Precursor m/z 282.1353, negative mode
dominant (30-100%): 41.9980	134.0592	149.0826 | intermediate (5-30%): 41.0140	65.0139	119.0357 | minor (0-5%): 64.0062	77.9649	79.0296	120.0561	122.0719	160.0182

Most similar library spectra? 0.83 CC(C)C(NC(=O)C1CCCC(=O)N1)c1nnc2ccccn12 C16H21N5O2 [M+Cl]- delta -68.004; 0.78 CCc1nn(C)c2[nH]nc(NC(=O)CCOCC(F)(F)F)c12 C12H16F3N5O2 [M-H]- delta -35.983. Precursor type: [M-H]-. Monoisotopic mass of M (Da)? 283.1433. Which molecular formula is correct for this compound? C15H17N5O. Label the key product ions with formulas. 149.0826 C7H9N4-, 134.0592 C6H6N4-, 120.0561 C6H6N3-, 119.0357 C5H3N4-, 41.9980 CNO-. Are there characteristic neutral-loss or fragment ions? 41.9980 = cyanate. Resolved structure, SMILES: c1cc(C)ccc1C(=O)Nc1[nH]nc2c1c(CC)nn2C. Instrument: Orbitrap ID-X. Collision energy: NCE 60%.
